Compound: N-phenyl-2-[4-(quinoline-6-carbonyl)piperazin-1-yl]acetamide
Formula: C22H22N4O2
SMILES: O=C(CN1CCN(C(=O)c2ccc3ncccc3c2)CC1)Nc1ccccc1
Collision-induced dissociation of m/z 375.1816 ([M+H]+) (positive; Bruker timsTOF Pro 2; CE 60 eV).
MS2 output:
77.039 (56); 101.039 (70); 103.055 (60); 128.050 (929); 129.057 (999); 130.065 (604); 143.073 (219); 156.045 (432); 156.081 (84); 158.061 (143); 185.071 (56); 185.108 (73)
CCS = 199.7
